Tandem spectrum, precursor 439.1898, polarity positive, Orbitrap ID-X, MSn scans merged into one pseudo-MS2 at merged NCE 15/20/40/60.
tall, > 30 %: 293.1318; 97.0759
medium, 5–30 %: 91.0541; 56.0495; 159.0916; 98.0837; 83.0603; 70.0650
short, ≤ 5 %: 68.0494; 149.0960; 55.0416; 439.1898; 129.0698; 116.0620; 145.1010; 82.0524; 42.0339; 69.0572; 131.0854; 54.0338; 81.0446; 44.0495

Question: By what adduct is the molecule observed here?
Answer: [M+H]+
Question: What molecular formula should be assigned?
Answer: C22H26N6O2S
Question: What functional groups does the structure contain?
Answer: tertiary amine, sulfonamide, benzene ring, piperazine
Question: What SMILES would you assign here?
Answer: O=S(=O)(c1ccc2c(c1)CCCC2)N1CCN(Cc2nnnn2-c2ccccc2)CC1
